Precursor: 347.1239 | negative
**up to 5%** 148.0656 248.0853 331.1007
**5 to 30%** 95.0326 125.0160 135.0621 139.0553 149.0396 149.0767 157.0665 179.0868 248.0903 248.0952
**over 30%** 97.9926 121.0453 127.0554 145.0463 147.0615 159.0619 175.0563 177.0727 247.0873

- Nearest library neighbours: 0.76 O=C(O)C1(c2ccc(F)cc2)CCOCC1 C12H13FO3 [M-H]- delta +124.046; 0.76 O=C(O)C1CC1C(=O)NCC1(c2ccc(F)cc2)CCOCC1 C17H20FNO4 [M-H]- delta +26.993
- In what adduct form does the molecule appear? [M-H]-
- Monoisotopic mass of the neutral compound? 348.1308
- what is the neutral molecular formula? C18H21FN2O2S
- Compound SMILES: CC(C)c1cnc(NC(=O)C2(c3ccc(F)cc3)CCOCC2)s1
- Which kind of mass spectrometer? Bruker timsTOF Pro 2
- CE: 60 eV
- CCS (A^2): 197.3
